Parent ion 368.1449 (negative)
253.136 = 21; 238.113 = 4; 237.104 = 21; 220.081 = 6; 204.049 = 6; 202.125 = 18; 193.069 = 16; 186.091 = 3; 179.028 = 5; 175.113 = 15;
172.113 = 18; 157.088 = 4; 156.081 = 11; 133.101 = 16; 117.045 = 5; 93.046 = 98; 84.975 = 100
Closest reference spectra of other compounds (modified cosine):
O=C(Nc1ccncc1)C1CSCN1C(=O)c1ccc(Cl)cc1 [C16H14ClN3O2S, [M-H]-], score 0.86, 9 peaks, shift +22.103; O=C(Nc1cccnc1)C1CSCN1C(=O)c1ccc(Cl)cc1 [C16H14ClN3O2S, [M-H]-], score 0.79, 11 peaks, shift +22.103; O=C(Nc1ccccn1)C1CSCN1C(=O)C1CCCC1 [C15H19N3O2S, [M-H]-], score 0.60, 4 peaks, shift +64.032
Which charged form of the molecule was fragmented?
[M-H]-
Which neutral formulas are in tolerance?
C11H23F4N3O6 (-0.3 ppm), C20H20F5N (+1.6 ppm), C20H23N3O2S (+2.9 ppm), C17H19N7O3 (-7.5 ppm); 75 CHNOPSFCl formulas within 10 ppm
Suggest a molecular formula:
C20H23N3O2S
Major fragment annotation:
175.113 C12H15O-; 172.113 C12H14N-; 133.101 C10H13-; 93.046 C5H5N2-; 84.975 C3HOS-
Identify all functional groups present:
amide; thioether; benzene ring; pyridine
Identify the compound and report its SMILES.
CC(C)(C)c1ccc(C(=O)N2CSCC2C(=O)Nc2ccncc2)cc1
Instrument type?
Bruker timsTOF Pro 2
Collision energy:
60 eV
Collision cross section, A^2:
194.9
